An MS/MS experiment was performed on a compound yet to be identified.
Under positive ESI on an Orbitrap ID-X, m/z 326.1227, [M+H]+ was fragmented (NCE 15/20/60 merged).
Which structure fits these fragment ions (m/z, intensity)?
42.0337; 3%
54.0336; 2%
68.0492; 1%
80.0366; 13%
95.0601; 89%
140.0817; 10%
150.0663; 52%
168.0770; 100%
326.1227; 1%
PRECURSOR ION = C14H15F3N5O+
FORMULA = C14H14F3N5O
GROUPS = amide; aniline nitrogen; pyridine; trifluoromethyl
SMILES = CN(C)c1cnc(C(=O)N(CC(F)(F)F)c2ccccn2)cn1
